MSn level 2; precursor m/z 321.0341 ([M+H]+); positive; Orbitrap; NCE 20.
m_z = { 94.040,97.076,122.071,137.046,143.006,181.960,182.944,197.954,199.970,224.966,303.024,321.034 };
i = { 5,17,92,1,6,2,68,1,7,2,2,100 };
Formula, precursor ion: C13H14BrN4O+. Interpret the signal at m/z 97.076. C5H9N2+. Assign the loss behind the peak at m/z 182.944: C6H10N4. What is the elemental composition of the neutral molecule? C13H13BrN4O. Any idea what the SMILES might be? CCn1cc(C=NNC(=O)c2ccc(Br)cc2)cn1.
